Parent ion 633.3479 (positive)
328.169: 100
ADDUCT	[2M+Na]+
FORMULA	C18H24FNO2
INSTRUMENT	Bruker timsTOF Pro 2
COLLISION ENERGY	60 eV
CCS	249.6
